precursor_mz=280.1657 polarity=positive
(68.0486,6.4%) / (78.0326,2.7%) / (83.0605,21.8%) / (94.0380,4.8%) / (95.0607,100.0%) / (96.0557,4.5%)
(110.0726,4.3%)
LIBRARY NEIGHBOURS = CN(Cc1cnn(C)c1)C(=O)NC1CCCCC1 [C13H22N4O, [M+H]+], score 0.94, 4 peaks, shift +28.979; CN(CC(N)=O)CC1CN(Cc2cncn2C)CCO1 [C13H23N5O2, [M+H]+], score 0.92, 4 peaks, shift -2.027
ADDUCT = [M+H]+
FORMULA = C14H21N3O3
FRAGMENTS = 110.0726 C5H8N3+; 96.0557 C4H6N3+; 95.0607 C5H7N2+; 94.0380 C4H4N3+; 83.0605 C4H7N2+; 68.0486 C4H6N+
SMILES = C1(C(C)(C)C)CC1C(=O)NC(C(=O)O)c1ccnn1C
INSTRUMENT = Bruker timsTOF Pro 2
COLLISION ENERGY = 60 eV
CCS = 174.1
